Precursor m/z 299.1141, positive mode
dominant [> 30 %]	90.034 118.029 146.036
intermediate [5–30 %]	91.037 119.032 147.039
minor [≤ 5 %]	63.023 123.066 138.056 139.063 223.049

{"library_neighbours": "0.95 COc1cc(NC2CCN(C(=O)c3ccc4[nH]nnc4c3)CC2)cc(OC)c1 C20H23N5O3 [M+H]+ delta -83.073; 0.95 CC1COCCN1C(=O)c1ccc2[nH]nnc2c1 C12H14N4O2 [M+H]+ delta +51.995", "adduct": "[M+H]+", "candidate_formulas": "C15H14N4O3 (+0.8 ppm), C15H22O2S2 (+2.4 ppm), C12H20F2O4S (+6.0 ppm), C9H19ClN4O5 (+8.1 ppm), C15H14F4N2 (-8.3 ppm); 38 CHNOPSFCl formulas within 10 ppm", "formula": "C15H14N4O3", "smiles": "COc1ccc(NC(=O)c2ccc3[nH]nnc3c2)c(OC)c1", "name": "N-(2,4-dimethoxyphenyl)-1H-1,2,3-benzotriazole-5-carboxamide", "instrument": "Bruker timsTOF Pro 2", "collision_energy": "40 eV", "ccs": "170.7"}
